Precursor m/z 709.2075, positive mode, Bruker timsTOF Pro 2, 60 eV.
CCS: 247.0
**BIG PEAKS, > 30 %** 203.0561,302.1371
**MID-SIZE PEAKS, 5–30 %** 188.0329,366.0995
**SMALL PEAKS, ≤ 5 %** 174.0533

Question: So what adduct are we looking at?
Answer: [2M+Na]+
Question: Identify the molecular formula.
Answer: C15H21NO6S
Question: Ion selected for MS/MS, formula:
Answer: C30H42N2NaO12S2+
Question: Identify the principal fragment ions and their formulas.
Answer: 188.0329 C8H7NNaO3+
Question: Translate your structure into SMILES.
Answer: O1CCCCC1CS(=O)(=O)Nc1c(OC)cccc1C(=O)OC
